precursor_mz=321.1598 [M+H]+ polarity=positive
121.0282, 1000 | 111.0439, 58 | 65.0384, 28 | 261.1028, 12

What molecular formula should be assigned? C20H20N2O2. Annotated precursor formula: C20H21N2O2+. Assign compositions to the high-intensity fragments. 121.0282 C7H5O2+. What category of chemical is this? Organoheterocyclic compounds / Quinolines and derivatives. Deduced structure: Cc1ccc2cccc(NC(=O)c3ccc(OC(C)C)cc3)c2n1. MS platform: Orbitrap ID-X. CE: NCE 60%.
